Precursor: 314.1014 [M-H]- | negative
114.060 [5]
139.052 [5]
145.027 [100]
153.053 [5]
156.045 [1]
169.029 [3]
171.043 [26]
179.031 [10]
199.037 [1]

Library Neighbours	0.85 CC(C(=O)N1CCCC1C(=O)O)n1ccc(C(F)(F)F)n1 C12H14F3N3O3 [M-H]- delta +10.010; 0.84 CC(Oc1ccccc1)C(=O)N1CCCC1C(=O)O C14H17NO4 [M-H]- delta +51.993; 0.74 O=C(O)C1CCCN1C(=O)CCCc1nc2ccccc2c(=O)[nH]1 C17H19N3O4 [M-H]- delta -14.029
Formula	C15H16F3NO3
Smiles	O=C(CCc1cccc(C(F)(F)F)c1)NC1CC(C(=O)O)C1
Instrument	Bruker timsTOF Pro 2
Collision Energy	60 eV
Ccs	173.8
